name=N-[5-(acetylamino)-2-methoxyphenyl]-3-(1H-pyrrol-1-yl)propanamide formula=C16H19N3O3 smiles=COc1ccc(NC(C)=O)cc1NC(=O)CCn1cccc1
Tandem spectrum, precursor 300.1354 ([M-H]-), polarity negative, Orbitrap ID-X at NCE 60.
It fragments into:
<m_z>164.0583 191.0453 66.0343 149.0349 203.0453 121.0401 122.0479 148.0271 175.0140 146.0478 173.0349 219.0765</m_z>
<RelativeIntensity>100 80 67 38 15 14 13 13 6 3 2 2</RelativeIntensity>
